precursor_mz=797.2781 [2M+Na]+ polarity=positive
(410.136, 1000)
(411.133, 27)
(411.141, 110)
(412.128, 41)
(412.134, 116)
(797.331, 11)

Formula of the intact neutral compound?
C19H22ClN5O2
Which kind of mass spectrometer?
Bruker timsTOF Pro 2
Which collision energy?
20 eV
Collision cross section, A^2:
274.9
